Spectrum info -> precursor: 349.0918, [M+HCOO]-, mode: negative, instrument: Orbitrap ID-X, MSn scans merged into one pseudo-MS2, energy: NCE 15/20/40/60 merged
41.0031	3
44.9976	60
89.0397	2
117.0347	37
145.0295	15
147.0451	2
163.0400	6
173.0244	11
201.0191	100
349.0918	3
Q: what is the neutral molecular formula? C16H16O6
Precursor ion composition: C17H17O8-
Identify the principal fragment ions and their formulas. 201.0191 C11H5O4-, 173.0244 C10H5O3-, 41.0031 C2HO-
Compound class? Coumarins and derivatives
Natural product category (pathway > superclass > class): Shikimates and Phenylpropanoids / Coumarins
What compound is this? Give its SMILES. CC(C)(O)C(O)COc1c2ccoc2cc2oc(=O)ccc12
Annotated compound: Oxypeucedanin
Taxa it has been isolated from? Prangos pabularia, Prangos latiloba, Prangos bucharica and 11 more
